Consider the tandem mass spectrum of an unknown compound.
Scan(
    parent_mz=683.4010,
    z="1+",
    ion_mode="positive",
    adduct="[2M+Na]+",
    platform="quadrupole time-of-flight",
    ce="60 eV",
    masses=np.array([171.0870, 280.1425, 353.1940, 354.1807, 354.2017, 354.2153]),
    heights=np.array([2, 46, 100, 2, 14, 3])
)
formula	C18H26N4O2
smiles	CCNC(=O)C1(NC(=O)c2cc(N3CCCC3)ccn2)CCCC1
name	N-[1-(ethylcarbamoyl)cyclopentyl]-4-(pyrrolidin-1-yl)pyridine-2-carboxamide
